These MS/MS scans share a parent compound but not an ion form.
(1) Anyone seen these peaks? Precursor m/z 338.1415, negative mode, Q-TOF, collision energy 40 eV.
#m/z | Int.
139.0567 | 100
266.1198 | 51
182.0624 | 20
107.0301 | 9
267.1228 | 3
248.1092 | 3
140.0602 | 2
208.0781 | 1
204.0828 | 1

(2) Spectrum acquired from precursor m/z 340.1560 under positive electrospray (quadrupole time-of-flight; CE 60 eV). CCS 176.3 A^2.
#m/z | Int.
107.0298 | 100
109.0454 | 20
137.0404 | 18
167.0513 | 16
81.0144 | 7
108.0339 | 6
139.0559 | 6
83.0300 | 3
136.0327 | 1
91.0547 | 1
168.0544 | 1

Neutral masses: 339.1488 from 338.1415 as [M-H]-, 339.1487 from 340.1560 as [M+H]+.
{"formula": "C17H22FNO5", "fragments": "from the [M+H]+ precursor, 167.0513 C9H8FO2+; 139.0559 C8H8FO+; 137.0404 C8H6FO+; 109.0454 C7H6F+; 107.0298 C7H4F+", "smiles": "COCc1cc(C(=O)N(CCC(=O)O)CC2CCCO2)ccc1F"}
